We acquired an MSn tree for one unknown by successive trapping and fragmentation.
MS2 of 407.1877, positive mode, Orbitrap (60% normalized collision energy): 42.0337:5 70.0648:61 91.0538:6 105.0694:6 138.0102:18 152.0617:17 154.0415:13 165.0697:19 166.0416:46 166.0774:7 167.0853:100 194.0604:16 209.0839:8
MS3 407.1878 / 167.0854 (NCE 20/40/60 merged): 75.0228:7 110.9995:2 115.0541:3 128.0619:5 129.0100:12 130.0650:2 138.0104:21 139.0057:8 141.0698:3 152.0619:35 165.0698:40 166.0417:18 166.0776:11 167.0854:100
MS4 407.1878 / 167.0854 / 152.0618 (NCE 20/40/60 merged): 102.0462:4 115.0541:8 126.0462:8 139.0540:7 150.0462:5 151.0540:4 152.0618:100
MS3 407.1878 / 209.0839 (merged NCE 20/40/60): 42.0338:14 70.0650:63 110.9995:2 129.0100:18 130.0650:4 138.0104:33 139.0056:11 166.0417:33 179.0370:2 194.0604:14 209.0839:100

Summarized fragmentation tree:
C25H28ClN2O+, minus C12H17ClN2O gives C13H11+, minus CH3 gives C12H8+
C25H28ClN2O+, minus C14H14O gives C11H14ClN2+
Adduct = [M+H]+
Formula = C25H27ClN2O
Smiles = OC(CN1CCN(c2cccc(Cl)c2)CC1)C(c1ccccc1)c1ccccc1
